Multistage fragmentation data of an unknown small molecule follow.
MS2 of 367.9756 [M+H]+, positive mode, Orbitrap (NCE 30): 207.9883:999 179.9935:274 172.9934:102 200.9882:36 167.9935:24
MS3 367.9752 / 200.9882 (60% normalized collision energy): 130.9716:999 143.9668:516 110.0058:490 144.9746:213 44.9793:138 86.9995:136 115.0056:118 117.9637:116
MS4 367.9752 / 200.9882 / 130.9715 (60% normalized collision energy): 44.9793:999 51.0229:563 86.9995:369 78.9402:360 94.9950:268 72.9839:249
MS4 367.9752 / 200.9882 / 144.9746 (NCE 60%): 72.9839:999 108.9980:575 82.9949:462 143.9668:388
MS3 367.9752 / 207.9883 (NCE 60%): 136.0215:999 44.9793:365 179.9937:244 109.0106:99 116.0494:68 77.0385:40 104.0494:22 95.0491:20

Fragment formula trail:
C14H11ClN3OS3+, minus C7H5NS2 gives C7H6ClN2OS+, minus C2H2NO gives C5H4ClNS+
C14H11ClN3OS3+, minus C5H5ClN2S gives C9H6NOS2+
1. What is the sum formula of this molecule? C14H10ClN3OS3
2. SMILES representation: O=C(CSc1nc2ccccc2s1)NN=Cc1ccc(Cl)s1
